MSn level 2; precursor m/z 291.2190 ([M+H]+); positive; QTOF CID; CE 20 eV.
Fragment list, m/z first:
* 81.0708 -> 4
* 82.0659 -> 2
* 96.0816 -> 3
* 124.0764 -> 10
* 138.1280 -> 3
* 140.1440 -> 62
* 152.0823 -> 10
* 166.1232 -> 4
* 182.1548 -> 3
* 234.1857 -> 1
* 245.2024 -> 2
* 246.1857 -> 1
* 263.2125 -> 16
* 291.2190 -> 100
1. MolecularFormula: C16H26N4O
2. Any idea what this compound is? 1-{7-methyl-2-azaspiro[4.4]nonan-2-yl}-5-(1H-1,2,3-triazol-4-yl)pentan-1-one
3. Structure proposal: C(CCc1c[nH]nn1)CC(=O)N1CCC2(CCC(C)C2)C1
